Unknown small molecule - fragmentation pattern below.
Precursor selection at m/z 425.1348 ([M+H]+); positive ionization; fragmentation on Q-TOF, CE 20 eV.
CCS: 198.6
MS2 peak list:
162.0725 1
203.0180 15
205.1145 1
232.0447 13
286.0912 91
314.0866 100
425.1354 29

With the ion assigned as [M+H]+, the free molecule has mass 425.1348 - 1.0073 = 424.1275.
formula_candidates=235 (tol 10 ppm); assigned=C20H22F2N2O4S; error=+1.6 ppm; rdbe=10
My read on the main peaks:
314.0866 C14H17FNO4S+, loss of C6H6FN
286.0912 C13H17FNO3S+, loss of C7H6FNO
Putative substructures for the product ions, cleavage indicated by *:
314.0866 *C(=O)C1CCN(S(=O)(=O)c2ccc(OCCF)cc2)CC1
286.0912 *C1CCN(S(=O)(=O)c2ccc(OCCF)cc2)CC1
Assigned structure O=C(Nc1ccc(F)cc1)C1CCN(S(=O)(=O)c2ccc(OCCF)cc2)CC1; molecular formula C20H22F2N2O4S.
